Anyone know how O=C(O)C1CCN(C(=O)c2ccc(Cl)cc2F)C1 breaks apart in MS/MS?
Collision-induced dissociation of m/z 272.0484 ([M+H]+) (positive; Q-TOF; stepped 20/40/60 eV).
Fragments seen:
108.985   0.103
128.991   0.282
156.986   1.000
254.038   0.035
272.049   0.131
Ion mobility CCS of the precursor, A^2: 155.8
